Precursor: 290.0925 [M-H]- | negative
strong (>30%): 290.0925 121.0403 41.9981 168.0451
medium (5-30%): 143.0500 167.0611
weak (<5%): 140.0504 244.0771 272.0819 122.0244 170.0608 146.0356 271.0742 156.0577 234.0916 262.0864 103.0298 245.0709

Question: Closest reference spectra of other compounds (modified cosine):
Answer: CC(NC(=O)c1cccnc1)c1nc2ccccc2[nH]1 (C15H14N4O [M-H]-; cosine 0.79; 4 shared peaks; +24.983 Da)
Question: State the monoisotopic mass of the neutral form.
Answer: 291.1008
Question: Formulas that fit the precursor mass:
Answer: C9H17N5O4S (-1.2 ppm), C17H13N3O2 (-3.4 ppm), C10H18FN5S2 (+3.5 ppm), C9H15ClFN7O (-4.4 ppm), C15H12F3N3 (+5.0 ppm); 18 CHNOPSFCl formulas within 5 ppm
Question: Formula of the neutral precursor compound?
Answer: C17H13N3O2
Question: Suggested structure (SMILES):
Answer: O=C(NN=Cc1c(O)ccc2ccccc12)c1ccncc1
Question: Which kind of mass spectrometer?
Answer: Orbitrap ID-X
Question: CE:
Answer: stepped or merged NCE 20/30/60
